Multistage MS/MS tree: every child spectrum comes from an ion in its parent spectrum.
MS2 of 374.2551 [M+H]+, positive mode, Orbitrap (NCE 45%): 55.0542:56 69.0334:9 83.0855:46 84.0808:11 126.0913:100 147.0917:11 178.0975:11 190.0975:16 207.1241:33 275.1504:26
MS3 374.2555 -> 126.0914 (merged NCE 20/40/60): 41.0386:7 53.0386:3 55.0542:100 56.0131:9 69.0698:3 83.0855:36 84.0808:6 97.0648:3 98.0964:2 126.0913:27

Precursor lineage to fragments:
C20H32N5O2+ -(C13H20N4O)-> C7H12NO+
formula	C20H31N5O2
smiles	CC1CCN(C(=O)N2CC(CNC(=O)C3CC3)C(c3cncn3C)C2)CC1
